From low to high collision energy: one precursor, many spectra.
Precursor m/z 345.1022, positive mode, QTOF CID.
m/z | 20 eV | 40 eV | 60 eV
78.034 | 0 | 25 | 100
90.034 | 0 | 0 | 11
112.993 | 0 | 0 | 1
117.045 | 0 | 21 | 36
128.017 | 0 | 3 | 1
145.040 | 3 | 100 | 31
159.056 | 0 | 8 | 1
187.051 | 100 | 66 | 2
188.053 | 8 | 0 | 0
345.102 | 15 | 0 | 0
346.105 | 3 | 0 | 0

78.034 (C5H4N+) becomes the base peak at high energy, while 187.051 (C10H7N2O2+) holds that role at low energy.
1. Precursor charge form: [M+H]+
2. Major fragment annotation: 187.051 C10H7N2O2+, 145.040 C8H5N2O+, 117.045 C7H5N2+, 78.034 C5H4N+
3. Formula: C16H16N4O3S
4. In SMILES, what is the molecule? COc1cc(CN(C)C(=O)c2c(-c3ccccn3)noc2C)sn1
